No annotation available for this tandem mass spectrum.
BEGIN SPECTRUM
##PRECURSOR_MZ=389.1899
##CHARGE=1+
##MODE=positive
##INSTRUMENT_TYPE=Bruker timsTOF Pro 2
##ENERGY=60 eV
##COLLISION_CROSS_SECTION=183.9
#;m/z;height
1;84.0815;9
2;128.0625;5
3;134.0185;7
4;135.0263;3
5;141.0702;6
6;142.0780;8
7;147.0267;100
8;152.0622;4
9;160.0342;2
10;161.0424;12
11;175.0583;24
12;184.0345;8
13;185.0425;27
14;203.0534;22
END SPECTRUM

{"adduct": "[M+H]+", "neutral_mass": "388.1821", "fragments": "185.0425 C12H9S+, 175.0583 C11H11S+, 147.0267 C9H7S+", "diagnostic_ions": "84.0815 = tetrahydropyridinium (piperidine type)", "formula": "C21H28N2O3S", "smiles": "CCN(CC(=O)O)C1CCN(C(=O)CCCc2csc3ccccc23)CC1"}
